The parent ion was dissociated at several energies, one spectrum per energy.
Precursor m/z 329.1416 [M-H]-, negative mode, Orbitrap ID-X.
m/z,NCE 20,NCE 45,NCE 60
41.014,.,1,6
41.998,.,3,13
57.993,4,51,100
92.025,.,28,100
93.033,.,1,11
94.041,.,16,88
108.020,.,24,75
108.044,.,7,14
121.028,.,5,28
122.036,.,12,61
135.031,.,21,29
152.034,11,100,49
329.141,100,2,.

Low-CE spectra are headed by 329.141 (C17H18FN4O2-); high-CE spectra are headed by 92.025 (C4H2N3-).
formula: C17H19FN4O2
smiles: O=C(NO)c1cnc(NC2(c3cccc(F)c3)CCCCC2)nc1
